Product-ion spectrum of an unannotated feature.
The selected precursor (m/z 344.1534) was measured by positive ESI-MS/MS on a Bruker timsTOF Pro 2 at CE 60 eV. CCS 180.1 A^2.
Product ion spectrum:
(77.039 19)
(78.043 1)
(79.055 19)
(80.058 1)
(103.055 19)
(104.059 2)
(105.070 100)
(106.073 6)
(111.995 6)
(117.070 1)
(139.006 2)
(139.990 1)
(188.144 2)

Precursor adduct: [M+H]+. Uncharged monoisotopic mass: 343.1451. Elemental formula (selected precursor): C19H23ClN3O+. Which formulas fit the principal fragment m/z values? 105.070 C8H9+; 103.055 C8H7+; 79.055 C6H7+. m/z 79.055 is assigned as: C6H7+. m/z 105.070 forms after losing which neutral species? C11H14ClN3O. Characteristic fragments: 77.039 = phenyl. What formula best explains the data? C19H22ClN3O. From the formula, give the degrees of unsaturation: 10. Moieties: amide, tertiary amine, benzene ring, pyridine, piperidine, aryl chloride. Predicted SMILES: O=C(NC1CCN(CCc2ccccc2)CC1)c1cc(Cl)ccn1. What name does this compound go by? 4-chloro-N-[1-(2-phenylethyl)piperidin-4-yl]pyridine-2-carboxamide.
